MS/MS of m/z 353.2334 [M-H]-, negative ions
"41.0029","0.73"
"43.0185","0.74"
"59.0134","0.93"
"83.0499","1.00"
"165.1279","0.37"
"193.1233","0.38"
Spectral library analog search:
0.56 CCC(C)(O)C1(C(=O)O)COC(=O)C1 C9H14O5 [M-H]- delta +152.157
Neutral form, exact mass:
354.2406
Proposed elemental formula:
C20H34O5
Assigned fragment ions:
83.0499 C5H7O-, 59.0134 C2H3O2-, 43.0185 C2H3O-
Is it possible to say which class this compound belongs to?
Eicosanoids
Please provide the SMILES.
C1(CC=CCCCC(=O)O)C(O)CC(O)C1C=CC(O)CCCCC
What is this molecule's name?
(Z)-7-[(1R,3R,5S)-3,5-dihydroxy-2-[(E,3S)-3-hydroxyoct-1-enyl]cyclopentyl]hept-5-enoic acid
Which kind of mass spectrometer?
Orbitrap ID-X
Which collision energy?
NCE 60%
